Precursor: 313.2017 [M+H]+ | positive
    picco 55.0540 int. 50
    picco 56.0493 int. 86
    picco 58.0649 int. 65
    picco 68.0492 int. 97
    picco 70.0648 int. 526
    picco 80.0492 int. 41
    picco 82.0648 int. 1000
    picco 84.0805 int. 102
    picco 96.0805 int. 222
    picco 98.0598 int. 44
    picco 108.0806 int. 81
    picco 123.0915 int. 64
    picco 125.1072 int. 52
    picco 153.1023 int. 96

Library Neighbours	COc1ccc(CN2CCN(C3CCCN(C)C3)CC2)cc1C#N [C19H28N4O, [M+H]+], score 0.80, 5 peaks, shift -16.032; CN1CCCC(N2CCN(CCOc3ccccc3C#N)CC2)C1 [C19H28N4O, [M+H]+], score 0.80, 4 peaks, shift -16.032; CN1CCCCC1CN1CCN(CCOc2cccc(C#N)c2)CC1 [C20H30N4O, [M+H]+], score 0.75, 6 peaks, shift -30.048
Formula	C18H24N4O
Precursor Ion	C18H25N4O+
Fragments	153.1023 C8H13N2O+, 108.0806 C7H10N+, 96.0805 C6H10N+, 84.0805 C5H10N+, 82.0648 C5H8N+, 70.0648 C4H8N+, 68.0492 C4H6N+, 56.0493 C3H6N+
Diagnostic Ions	84.0805 = tetrahydropyridinium (piperidine type)
Smiles	CC(C)c1nc2ccccc2n1C1CN(C2CCCNC2=O)C1
Instrument	Orbitrap ID-X
Collision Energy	NCE 60%
